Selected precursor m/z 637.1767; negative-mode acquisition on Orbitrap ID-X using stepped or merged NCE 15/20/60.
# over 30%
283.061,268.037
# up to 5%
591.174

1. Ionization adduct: [M+HCOO]-
2. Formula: C28H32O14
3. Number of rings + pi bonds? 13
4. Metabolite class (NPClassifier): Shikimates and Phenylpropanoids > Flavonoids > Flavones
5. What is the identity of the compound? Linarin
6. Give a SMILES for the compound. COc1ccc(-c2cc(=O)c3c(O)cc(OC4OC(COC5OC(C)C(O)C(O)C5O)C(O)C(O)C4O)cc3o2)cc1
7. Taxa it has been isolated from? Buddleja officinalis, Cirsium japonicum and others
